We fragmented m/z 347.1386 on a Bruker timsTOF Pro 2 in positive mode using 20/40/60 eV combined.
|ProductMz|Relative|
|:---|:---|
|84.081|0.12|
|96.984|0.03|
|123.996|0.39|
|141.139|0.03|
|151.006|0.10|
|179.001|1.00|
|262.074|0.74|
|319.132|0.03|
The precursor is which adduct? [M+H]+
Formula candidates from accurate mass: C16H19ClN6O (+1.3 ppm), C18H28Cl2S (+7.1 ppm), C17H22N4S2 (+7.9 ppm); 78 CHNOPSFCl formulas within 10 ppm
Which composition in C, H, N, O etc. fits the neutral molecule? C16H19ClN6O
Peak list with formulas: 84.081 C5H10N+
Precursor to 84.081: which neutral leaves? C11H10ClN5O
Connectivity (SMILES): O=C(c1ccc(-n2cnnn2)cc1Cl)N(CC1CCCN1)C1CC1
